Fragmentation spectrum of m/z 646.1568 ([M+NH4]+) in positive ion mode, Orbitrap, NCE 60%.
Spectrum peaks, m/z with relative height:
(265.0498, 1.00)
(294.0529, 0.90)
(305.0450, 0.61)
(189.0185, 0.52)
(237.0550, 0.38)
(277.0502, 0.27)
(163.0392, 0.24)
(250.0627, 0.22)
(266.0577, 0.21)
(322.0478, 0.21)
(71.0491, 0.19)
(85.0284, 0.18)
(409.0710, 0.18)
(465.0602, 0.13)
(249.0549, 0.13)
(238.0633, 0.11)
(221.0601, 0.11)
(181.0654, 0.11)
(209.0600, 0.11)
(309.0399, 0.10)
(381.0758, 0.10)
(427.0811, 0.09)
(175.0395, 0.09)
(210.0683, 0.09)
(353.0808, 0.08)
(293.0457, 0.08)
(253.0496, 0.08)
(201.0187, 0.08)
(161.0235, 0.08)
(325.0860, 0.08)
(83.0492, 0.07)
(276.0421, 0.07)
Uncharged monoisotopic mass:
628.1217
What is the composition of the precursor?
C33H28NO13+
Peak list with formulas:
305.0450 C18H9O5+, 277.0502 C17H9O4+, 189.0185 C10H5O4+
What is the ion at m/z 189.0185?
C10H5O4+
Neutral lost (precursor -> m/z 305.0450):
C15H19NO8
What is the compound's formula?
C33H24O13
Rings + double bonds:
22
Chemical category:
Coumarin glycosides
List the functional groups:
phenol, alcohol, glycoside, benzene ring
SMILES:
CC1OC(Oc2ccc3ccc(=O)oc3c2-c2c(O)ccc3cc(Oc4ccc5ccc(=O)oc5c4)c(=O)oc23)C(O)C(O)C1O
Any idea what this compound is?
Edgeworoside A
Anyone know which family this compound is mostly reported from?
Thymelaeaceae
